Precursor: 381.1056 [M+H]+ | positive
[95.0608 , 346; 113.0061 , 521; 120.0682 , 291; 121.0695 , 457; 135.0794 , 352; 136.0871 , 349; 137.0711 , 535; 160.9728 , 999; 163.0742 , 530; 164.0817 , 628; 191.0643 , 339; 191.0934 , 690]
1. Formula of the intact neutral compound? C16H20N4O3S2
2. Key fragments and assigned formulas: 191.0934 C9H11N4O+; 164.0817 C8H10N3O+; 160.9728 C5H5O2S2+
3. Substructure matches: lactam, sulfonamide, thiophene, pyrazole
4. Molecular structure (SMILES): Cc1csc(S(=O)(=O)NC2CC(=O)N(C3CC3)C2c2ccnn2C)c1
5. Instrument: Bruker timsTOF Pro 2
6. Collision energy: 40 eV
7. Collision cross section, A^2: 189.1
